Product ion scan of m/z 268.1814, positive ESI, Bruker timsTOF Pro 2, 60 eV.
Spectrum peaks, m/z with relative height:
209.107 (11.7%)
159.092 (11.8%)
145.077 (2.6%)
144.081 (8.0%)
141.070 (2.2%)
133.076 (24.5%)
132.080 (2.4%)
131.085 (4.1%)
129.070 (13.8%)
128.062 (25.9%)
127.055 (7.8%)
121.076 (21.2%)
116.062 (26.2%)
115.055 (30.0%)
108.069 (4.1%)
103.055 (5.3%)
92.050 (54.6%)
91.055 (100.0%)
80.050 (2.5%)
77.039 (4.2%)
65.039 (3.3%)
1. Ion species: [M+H]+
2. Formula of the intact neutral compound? C17H21N3
3. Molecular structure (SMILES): Cc1ccnc(N2CC(CN)C(c3ccccc3)C2)c1
4. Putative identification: 1-[(3R,4R)-1-(4-methylpyridin-2-yl)-4-phenylpyrrolidin-3-yl]methanamine
